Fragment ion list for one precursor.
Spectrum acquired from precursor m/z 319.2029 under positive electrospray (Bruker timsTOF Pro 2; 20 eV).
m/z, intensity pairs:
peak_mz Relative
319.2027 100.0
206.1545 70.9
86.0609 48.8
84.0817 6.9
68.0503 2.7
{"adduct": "[M+H]+", "neutral_mass": "318.1943", "fragments": "206.1545 C13H20NO+; 86.0609 C4H8NO+; 84.0817 C5H10N+", "diagnostic_ions": "84.0817 = tetrahydropyridinium (piperidine type)", "formula": "C18H26N2O3", "smiles": "C1(Oc2c(C)cccc2C)CCN(C(=O)C2CC(O)CN2)CC1"}
